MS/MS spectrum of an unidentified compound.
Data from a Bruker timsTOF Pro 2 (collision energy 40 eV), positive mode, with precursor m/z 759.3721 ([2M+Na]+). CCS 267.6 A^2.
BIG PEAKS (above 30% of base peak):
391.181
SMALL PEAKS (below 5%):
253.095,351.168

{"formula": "C19H26F2N2O3", "smiles": "O=C(CC1(O)CCCCC1)NC1CCN(c2ccccc2OC(F)F)C1"}
